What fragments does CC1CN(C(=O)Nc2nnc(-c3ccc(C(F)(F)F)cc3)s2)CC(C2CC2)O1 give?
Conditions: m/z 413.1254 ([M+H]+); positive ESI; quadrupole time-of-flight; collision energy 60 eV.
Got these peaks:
69.009 (21), 84.045 (18), 85.970 (9), 100.981 (17), 145.026 (24), 171.030 (29), 172.037 (97), 204.010 (17), 208.999 (5), 213.028 (11), 229.005 (24), 272.011 (100)
CCS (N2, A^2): 203.5
